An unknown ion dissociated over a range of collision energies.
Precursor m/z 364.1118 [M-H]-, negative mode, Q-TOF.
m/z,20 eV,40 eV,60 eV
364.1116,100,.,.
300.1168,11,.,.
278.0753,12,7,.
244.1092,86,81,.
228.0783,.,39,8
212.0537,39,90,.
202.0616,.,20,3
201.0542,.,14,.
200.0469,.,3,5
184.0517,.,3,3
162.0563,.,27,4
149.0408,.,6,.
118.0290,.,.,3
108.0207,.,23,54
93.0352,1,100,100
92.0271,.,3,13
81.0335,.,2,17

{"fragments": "278.0753 C13H10F2N3O2-; 244.1092 C13H14N3O2-; 228.0783 C12H10N3O2-; 212.0537 C10H8F2NO2-; 202.0616 C10H8N3O2-; 162.0563 C9H8NO2-; 108.0207 C4H2N3O-", "formula": "C17H17F2N3O4", "smiles": "CC(C)(C(=O)O)n1ccc(NC(=O)c2ccc(OC3CC3(F)F)cc2)n1"}
